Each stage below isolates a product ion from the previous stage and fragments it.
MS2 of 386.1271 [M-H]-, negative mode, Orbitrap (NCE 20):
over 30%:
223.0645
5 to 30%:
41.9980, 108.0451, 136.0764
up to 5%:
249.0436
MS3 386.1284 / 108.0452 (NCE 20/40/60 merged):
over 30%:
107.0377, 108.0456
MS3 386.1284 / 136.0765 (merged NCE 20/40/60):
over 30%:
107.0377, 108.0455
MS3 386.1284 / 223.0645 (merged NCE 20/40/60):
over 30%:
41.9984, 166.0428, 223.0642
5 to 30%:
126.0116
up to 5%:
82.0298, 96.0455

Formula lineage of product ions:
C20H21ClN3O3-, minus C14H15ClN2O2 gives C6H6NO-
C20H21ClN3O3-, minus C12H11ClN2O2 gives C8H10NO-
C20H21ClN3O3-, minus C9H9NO2 gives C11H12ClN2O-
Question: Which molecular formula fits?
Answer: C20H22ClN3O3
Question: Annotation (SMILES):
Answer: c1cc(Cl)ccc1N1CC(CNC(=O)Nc2ccccc2OCC)CC1=O
